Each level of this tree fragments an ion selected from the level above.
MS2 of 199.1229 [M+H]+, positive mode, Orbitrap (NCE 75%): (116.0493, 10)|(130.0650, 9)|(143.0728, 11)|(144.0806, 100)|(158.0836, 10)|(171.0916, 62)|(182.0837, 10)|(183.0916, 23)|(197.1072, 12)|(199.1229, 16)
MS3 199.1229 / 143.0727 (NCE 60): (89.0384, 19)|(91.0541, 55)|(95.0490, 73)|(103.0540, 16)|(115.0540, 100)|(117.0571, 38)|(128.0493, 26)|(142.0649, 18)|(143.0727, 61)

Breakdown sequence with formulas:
C13H15N2+, minus C3H6N gives C10H9N+
Which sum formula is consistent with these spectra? C13H14N2. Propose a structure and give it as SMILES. Nc1c2c(nc3ccccc13)CCCC2. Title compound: Tacrine.
